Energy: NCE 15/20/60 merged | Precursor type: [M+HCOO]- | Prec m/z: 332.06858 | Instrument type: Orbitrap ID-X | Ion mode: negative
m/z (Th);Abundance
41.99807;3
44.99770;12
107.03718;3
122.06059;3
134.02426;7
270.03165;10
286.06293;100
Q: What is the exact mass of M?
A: 287.0713
Q: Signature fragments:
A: 41.99807 = cyanate
Q: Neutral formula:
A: C16H14ClNO2
Q: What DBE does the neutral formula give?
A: 10
Q: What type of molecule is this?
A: Phenylpropanoids and polyketides > Cinnamic acids and derivatives > Cinnamic acid amides
Q: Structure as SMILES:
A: COc1cccc(NC(=O)C=Cc2ccc(Cl)cc2)c1
